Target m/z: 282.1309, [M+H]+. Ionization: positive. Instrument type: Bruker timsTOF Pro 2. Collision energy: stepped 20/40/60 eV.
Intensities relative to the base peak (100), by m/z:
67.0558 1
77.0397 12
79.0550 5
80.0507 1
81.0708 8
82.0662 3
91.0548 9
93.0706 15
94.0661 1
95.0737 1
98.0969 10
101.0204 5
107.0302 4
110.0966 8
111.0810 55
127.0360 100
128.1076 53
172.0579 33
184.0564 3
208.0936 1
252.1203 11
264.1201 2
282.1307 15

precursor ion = C15H18F2NO2+
formula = C15H17F2NO2
smiles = O=C(Cc1cccc(F)c1F)NC1CC12CCOCC2
